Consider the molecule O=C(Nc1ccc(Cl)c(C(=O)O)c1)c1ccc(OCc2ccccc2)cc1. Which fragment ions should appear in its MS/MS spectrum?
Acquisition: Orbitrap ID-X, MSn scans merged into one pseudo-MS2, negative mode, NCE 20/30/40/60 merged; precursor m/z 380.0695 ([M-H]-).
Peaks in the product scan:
118.0299 35 C7H4NO-
205.0312 100
208.0401 19 C13H6NO2-
244.0167 23 C13H7ClNO2-
300.1024 28 C20H14NO2-
336.0797 21 C20H15ClNO2-
